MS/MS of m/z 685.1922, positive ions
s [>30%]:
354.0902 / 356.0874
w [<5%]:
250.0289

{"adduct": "[2M+Na]+", "formula": "C15H22ClNO3S", "instrument": "Bruker timsTOF Pro 2", "collision_energy": "40 eV", "ccs": "261.7"}
